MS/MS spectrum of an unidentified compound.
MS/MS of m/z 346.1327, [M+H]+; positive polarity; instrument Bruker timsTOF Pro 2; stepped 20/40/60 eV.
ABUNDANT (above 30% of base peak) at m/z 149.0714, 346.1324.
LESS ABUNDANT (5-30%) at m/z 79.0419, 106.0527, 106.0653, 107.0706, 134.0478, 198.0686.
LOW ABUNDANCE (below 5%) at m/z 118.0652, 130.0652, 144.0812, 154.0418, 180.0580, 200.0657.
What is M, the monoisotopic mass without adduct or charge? 345.1244
Main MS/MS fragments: 198.0686 C10H13ClNO+; 149.0714 C8H9N2O+; 106.0653 C7H8N+; 106.0527 C6H6N2+; 79.0419 C5H5N+
Lost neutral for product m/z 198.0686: C8H8N2O
Formula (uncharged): C18H20ClN3O2
Any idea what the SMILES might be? CC(NC(=O)N1CCOC(c2ccccc2Cl)C1)c1cccnc1
